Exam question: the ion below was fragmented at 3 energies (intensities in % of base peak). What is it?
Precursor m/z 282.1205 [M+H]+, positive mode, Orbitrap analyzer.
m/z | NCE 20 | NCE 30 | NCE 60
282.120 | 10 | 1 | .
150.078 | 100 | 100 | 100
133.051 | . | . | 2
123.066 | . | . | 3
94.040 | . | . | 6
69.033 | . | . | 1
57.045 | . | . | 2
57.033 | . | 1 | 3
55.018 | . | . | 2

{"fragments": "150.078 C6H8N5+", "formula": "C11H15N5O4", "smiles": "CNc1ncnc2c1ncn2C1OC(CO)C(O)C1O", "name": "N6-Methyladenosine"}
